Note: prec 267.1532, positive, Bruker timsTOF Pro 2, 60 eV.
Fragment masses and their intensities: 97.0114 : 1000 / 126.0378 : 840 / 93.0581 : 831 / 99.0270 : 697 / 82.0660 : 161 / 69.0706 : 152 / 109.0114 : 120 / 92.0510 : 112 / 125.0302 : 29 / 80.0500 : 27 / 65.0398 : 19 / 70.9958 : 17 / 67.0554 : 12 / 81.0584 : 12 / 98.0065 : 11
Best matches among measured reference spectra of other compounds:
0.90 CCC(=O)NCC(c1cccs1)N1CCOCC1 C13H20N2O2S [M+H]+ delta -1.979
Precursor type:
[M+H]+
Formula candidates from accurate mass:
C14H22N2OS (+2.4 ppm), C9H17F3N6 (-2.8 ppm), C13H27ClOS (-4.5 ppm), C7H19FN8S (+8.2 ppm), C16H20F2O (-8.6 ppm); 14 CHNOPSFCl formulas within 10 ppm
Elemental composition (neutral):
C14H22N2OS
Determine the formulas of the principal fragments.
126.0378 C6H8NS+, 109.0114 C6H5S+, 99.0270 C5H7S+, 97.0114 C5H5S+, 93.0581 C6H7N+, 92.0510 C6H6N+, 82.0660 C5H8N+, 69.0706 C5H9+
2D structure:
CN(C)C(CNC(=O)C1CCCC1)c1ccsc1
